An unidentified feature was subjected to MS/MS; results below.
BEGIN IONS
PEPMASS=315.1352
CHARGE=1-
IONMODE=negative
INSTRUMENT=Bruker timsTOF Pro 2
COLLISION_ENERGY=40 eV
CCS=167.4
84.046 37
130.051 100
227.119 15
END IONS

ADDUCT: [M-H]-
FORMULA: C17H20N2O4
SMILES: Cc1cccc2c(CCC(=O)N3CCOC(C(=O)O)C3)c[nH]c12
NAME: 4-[3-(7-methyl-1H-indol-3-yl)propanoyl]morpholine-2-carboxylic acid
